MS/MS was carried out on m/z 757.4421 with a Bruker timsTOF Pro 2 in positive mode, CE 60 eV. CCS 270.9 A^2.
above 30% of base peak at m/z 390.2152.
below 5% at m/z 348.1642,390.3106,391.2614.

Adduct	[2M+Na]+
Formula	C22H29N3O2
